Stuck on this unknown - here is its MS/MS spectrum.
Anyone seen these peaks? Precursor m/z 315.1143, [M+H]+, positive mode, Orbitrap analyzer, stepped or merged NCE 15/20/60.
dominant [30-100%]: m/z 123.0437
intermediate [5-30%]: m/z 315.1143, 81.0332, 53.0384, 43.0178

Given [M+H]+, one obtains M = 315.1143 - 1.0073 = 314.1070 Da.
Mass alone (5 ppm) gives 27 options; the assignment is C17H15FN2O3, error +1.1 ppm, RDBE 11.
Top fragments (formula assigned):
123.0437 C7H7O2+, loss of C10H9FN2O
81.0332 C5H5O+, loss of C12H11FN2O2
53.0384 C4H5+, loss of C13H11FN2O3
43.0178 C2H3O+, loss of C15H13FN2O2
Fragments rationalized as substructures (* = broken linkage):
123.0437 *C(=O)c1cc(C)oc1C
Confirmed: N(Cc1cc(-c2ccc(F)cc2)on1)C(=O)c1cc(C)oc1C (C17H15FN2O3).
